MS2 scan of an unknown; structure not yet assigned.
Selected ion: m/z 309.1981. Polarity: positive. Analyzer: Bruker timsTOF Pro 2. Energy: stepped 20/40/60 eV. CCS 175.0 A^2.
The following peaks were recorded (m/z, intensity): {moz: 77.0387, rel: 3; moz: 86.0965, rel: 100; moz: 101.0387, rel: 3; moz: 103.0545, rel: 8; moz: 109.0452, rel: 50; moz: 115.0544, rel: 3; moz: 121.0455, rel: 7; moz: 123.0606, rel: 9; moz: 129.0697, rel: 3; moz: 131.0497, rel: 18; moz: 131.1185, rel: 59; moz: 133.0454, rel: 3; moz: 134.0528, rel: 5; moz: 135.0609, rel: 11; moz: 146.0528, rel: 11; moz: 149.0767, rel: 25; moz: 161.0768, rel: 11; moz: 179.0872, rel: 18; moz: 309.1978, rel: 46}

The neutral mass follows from [M+H]+ as 309.1981 - 1.0073 = 308.1908 Da.
The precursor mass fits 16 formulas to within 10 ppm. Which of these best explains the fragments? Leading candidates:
C17H25FN2O2 +2.7 ppm, 100%
C17H28N2OS -4.6 ppm, 57%
C20H24N2O +6.4 ppm, 57%
C10H22F2N8O +7.7 ppm, 60%
Final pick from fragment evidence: C17H25FN2O2, at +2.7 ppm, RDBE 6.
Annotated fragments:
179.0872 C11H12FO+, loss of C6H14N2O
149.0767 C10H10F+, loss of C7H16N2O2
131.1185 C6H15N2O+, loss of C11H11FO
109.0452 C7H6F+, loss of C10H20N2O2; fluorobenzyl
86.0965 C5H12N+, loss of C12H14FNO2
For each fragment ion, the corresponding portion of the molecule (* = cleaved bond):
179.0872 *C1(c2cccc(F)c2)CCOCC1
131.1185 *NC(=O)CN(CC)CC
86.0965 *CN(CC)CC
Everything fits c1(C2(NC(=O)CN(CC)CC)CCOCC2)cccc(F)c1, a C17H25FN2O2 molecule.
